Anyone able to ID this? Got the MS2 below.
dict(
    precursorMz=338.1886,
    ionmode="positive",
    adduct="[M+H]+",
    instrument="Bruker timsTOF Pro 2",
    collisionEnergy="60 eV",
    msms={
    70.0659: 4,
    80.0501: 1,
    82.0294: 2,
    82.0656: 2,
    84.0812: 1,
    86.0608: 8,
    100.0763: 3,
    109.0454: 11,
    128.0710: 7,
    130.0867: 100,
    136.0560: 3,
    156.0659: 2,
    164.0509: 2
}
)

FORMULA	C17H24FN3O3
SMILES	C12COCC(CN(C(=O)NCc3ccc(CN(C)C)c(F)c3)C1)O2
